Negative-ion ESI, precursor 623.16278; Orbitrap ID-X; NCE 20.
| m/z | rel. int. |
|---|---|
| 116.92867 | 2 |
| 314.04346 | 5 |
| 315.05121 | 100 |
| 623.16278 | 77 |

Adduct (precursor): [M-H]-
Monoisotopic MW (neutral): 624.1690
Which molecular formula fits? C28H32O16
What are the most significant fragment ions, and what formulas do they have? 315.05121 C16H11O7-, 314.04346 C16H10O7-
m/z 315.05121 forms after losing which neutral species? C12H20O9
Determine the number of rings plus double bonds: 13
What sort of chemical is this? Phenylpropanoids and polyketides > Flavonoids > Flavonoid glycosides
Which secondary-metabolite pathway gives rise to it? Shikimates and Phenylpropanoids / Flavonoids
Which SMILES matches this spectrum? COc1cc(-c2oc3cc(O)cc(O)c3c(=O)c2OC2OC(COC3OC(C)C(O)C(O)C3O)C(O)C(O)C2O)ccc1O
Occurs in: Calendula officinalis, Ginkgo biloba, Artemisia capillaris, Nitraria retusa and 43 more
